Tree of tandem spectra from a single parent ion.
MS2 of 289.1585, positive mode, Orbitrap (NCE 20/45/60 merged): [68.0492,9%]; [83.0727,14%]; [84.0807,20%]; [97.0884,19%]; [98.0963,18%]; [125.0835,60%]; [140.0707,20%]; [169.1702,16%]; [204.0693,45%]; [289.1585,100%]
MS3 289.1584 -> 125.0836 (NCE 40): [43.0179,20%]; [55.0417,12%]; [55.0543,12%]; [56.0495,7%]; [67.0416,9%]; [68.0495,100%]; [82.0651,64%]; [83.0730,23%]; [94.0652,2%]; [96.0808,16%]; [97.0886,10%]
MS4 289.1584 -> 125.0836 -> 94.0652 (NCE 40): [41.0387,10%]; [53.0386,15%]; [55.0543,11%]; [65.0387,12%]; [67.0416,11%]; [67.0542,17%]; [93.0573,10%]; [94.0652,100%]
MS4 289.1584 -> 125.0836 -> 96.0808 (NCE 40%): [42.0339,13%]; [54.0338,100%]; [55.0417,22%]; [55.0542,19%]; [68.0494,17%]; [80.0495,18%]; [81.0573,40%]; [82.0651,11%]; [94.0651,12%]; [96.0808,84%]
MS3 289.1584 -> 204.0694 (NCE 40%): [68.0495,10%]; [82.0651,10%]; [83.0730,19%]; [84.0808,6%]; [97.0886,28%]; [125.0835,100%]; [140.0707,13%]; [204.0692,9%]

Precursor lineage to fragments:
C13H25N2O3S+ -(C6H14NO2S)-> C7H11NO+ -(CH3O)-> C6H8N+
C13H25N2O3S+ -(C6H14NO2S)-> C7H11NO+ -(CHO)-> C6H10N+
C13H25N2O3S+ -(C5H11N)-> C8H14NO3S+
PRECURSOR_TYPE:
[M+H]+
What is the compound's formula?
C13H24N2O3S
Annotated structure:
CS(=O)(=O)CC(=O)N1CCCC1CN1CCCCC1
